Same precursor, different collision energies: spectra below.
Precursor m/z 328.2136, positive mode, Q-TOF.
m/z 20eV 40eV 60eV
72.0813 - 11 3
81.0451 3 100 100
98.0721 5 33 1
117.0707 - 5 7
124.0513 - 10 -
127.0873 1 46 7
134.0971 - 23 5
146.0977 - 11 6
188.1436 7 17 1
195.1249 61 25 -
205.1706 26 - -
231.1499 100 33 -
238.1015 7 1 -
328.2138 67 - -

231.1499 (C14H19N2O+) rules the low-energy spectrum, and 81.0451 (C4H5N2+) rules the high-energy one.
Question: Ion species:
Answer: [M+H]+
Question: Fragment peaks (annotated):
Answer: 231.1499 C14H19N2O+; 205.1706 C13H21N2+; 195.1249 C9H15N4O+; 188.1436 C13H18N+; 146.0977 C10H12N+; 134.0971 C9H12N+; 127.0873 C6H11N2O+; 98.0721 C4H8N3+
Question: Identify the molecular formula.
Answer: C18H25N5O
Question: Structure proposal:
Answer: O=C(NCc1cc[nH]n1)NCC(CC)N1CCc2ccccc2C1
